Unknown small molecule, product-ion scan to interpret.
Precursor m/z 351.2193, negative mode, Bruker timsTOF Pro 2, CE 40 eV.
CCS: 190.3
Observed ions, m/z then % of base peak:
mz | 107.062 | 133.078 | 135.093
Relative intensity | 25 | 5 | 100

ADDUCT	[M-H]-
FORMULA	C21H28N4O
SMILES	O=C(Cc1n[nH]c2c1CCCC2)NC1CCCN(Cc2ccccc2)C1
NAME	N-(1-benzylpiperidin-3-yl)-2-(4,5,6,7-tetrahydro-1H-indazol-3-yl)acetamide
